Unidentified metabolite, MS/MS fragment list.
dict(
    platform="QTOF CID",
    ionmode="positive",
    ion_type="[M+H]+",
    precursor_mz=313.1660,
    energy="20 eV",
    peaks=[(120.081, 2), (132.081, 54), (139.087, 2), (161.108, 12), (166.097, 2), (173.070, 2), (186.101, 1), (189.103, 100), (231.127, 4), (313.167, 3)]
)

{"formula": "C17H20N4O2", "smiles": "C1C(=O)NCC(c2ccccc2)N1Cc1noc(C2CCC2)n1"}
